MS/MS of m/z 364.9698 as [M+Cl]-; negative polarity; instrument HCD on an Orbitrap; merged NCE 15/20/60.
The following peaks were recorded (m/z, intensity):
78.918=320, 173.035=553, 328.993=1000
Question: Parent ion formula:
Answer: C15H11BrClN2O2-
Question: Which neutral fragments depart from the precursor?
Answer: ClH (hydrogen chloride) to 328.993
Question: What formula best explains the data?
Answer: C15H11BrN2O2
Question: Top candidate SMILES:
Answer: c12cc(NC(=O)c3ccc(Br)cc3)ccc1NC(=O)C2
